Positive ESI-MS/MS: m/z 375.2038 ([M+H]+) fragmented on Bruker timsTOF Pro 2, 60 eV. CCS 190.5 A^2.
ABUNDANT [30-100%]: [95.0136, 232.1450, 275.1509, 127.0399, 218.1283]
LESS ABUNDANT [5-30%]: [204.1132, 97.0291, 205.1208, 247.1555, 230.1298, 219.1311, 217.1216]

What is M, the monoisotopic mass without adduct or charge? 374.1954. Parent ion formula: C19H27N4O4+. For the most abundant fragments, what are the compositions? 275.1509 C14H19N4O2+; 247.1555 C13H19N4O+; 232.1450 C13H18N3O+; 218.1283 C12H16N3O+; 204.1132 C11H14N3O+; 127.0399 C6H7O3+; 97.0291 C5H5O2+; 95.0136 C5H3O2+. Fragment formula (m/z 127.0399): C6H7O3+. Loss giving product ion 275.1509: C5H8O2. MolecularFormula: C19H26N4O4. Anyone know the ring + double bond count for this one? 9. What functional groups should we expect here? ester, amide, methoxy, aniline nitrogen, piperidine, morpholine, pyrimidine. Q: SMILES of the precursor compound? COC(=O)C1(C(=O)N2CCC(c3nccc(N4CCOCC4)n3)CC2)CC1. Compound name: methyl 1-{4-[4-(morpholin-4-yl)pyrimidin-2-yl]piperidine-1-carbonyl}cyclopropane-1-carboxylate.
